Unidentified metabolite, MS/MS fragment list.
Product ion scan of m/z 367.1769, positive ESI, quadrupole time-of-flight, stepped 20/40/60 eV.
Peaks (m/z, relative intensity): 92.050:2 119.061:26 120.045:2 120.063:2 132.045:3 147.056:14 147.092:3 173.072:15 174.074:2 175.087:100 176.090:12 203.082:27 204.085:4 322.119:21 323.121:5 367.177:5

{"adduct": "[M+H]+", "neutral_mass": "366.1692", "precursor_ion": "C20H23N4O3+", "fragments": "322.119 C18H16N3O3+, 203.082 C11H11N2O2+, 175.087 C10H11N2O+, 173.072 C10H9N2O+, 119.061 C7H7N2+", "neutral_losses": "C2H7N (dimethylamine or ethylamine) to 322.119", "formula": "C20H22N4O3", "rdbe": "12", "groups": "amide; benzene ring; imidazole", "smiles": "CCNC(=O)c1cccc(NC(=O)Cn2c(=O)n(CC)c3ccccc32)c1"}
